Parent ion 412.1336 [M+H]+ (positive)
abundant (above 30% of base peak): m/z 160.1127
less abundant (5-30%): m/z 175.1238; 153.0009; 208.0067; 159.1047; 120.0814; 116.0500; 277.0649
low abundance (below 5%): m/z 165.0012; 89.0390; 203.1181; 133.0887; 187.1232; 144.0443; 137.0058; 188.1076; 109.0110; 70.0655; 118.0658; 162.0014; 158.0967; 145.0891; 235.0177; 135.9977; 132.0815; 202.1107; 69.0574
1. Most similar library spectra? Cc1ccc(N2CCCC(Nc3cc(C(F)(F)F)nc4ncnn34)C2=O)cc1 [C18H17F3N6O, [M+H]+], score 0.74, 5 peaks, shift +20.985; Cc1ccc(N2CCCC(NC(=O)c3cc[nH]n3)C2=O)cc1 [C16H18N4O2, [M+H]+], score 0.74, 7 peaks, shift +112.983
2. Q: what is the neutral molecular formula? C21H21N3O4S
3. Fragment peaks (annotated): 208.0067 C9H6NO3S+, 175.1238 C11H15N2+, 160.1127 C11H14N+, 159.1047 C11H13N+, 153.0009 C7H5O2S+
4. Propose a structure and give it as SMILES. Cc1ccc(N2CCCC(NS(=O)(=O)c3ccccc3-c3ccno3)C2=O)cc1
5. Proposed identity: N-[1-(4-methylphenyl)-2-oxopiperidin-3-yl]-2-(1,2-oxazol-5-yl)benzene-1-sulfonamide
6. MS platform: Bruker timsTOF Pro 2
7. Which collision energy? 40 eV
8. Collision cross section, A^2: 193.5
